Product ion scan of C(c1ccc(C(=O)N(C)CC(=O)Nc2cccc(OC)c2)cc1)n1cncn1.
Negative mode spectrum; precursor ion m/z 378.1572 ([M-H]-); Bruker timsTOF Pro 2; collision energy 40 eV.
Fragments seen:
68.0265 100
107.0376 17
122.0612 32
134.0250 46
158.0718 21
158.0759 3
160.0769 23
200.0854 3
204.0541 27
215.0934 4
219.0763 3
378.1535 3
Collision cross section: 199.5
